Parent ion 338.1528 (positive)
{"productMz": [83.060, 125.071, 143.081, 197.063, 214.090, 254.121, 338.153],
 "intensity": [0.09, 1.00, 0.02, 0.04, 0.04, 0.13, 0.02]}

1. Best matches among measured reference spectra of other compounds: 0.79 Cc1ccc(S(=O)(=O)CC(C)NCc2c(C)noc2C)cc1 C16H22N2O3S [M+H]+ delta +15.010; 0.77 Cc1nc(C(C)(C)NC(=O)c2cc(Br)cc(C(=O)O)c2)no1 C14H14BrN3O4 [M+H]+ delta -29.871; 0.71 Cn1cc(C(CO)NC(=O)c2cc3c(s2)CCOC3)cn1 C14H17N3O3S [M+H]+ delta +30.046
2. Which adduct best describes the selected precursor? [M+H]+
3. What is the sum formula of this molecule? C16H23N3O3S
4. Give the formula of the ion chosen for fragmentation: C16H24N3O3S+
5. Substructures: sulfonamide; benzene ring
6. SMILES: Cc1nc(C(C)(C)NS(=O)(=O)c2ccc(C(C)(C)C)cc2)no1
7. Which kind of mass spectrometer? Orbitrap ID-X
8. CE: NCE 15
